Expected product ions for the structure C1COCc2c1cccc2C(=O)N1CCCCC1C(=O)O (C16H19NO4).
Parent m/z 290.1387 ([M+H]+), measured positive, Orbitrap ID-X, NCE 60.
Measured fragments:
# m/z	Intensität	Zuordnung
91.054	389	C7H7+
103.054	96	C8H7+
105.070	439	C8H9+
115.054	999	C9H7+
117.070	535	C9H9+
133.065	244	C9H9O+
143.049	98	C10H7O+
161.060	511	C10H9O2+
